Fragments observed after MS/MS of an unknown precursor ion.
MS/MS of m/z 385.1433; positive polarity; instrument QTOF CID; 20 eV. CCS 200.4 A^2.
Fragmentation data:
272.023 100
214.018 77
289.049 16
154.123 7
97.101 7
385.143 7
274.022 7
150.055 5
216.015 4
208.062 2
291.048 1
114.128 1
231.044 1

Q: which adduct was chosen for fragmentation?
[M+H]+
Formula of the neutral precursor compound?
C17H24N2O6S
What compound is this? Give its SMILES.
O=C(COC(=O)c1ccc(S(=O)(=O)NC2CC2)o1)NC1CCCCCC1
